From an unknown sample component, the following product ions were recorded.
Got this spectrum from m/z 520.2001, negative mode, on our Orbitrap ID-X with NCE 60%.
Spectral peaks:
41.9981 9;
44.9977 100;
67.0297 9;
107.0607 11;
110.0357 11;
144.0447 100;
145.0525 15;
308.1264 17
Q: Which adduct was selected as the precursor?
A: [M+HCOO]-
Q: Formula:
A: C26H26FN5O3
Q: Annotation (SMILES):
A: COc1ccc2[nH]cc(CCNC(=O)c3cc4n(n3)CCCN(Cc3ccc(F)cc3)C4=O)c2c1
